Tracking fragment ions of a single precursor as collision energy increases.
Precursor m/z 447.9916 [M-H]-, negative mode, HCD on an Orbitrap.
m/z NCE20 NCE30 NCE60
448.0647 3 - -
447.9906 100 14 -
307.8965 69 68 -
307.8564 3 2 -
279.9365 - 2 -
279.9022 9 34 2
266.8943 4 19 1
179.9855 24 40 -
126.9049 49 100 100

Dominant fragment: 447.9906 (C15H16ClIN3O3-) at low energy, 126.9049 (I-) at high energy.
Question: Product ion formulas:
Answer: 307.8965 C8H4ClINO2-; 279.9022 C7H4ClINO-; 266.8943 C6H3ClINO-; 179.9855 C8H3ClNO2-; 126.9049 I-
Question: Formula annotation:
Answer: C15H17ClIN3O3
Question: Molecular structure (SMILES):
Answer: C=CC(=O)N1CCN(C(=O)CNc2cc(I)c(Cl)cc2O)CC1
Question: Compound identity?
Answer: K-Ras(G12C) inhibitor 12
